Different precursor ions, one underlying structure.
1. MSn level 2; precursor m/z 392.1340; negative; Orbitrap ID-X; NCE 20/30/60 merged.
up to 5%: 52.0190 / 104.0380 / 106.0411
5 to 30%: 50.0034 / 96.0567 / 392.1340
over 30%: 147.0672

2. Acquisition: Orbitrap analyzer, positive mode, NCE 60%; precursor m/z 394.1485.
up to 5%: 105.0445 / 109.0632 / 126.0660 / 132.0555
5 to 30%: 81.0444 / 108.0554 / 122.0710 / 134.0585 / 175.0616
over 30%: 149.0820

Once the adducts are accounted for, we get 393.1413 from 392.1340 as [M-H]-, 393.1412 from 394.1485 as [M+H]+.
1. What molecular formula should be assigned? C18H18F3N5O2
2. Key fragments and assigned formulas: from the [M-H]- precursor, 147.0672 C7H7N4-
3. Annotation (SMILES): Cc1cc2nccc(NC(=O)NCc3ccc(COCC(F)(F)F)cc3)n2n1
